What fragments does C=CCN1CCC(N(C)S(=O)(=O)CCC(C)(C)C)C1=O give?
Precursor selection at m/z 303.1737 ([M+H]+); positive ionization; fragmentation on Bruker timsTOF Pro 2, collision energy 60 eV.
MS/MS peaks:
<pre>
124.0762: 1000
96.0814: 526
70.0659: 414
68.0501: 95
98.0607: 87
137.1072: 78
84.0457: 66
82.0672: 50
96.0450: 38
110.0624: 27
</pre>
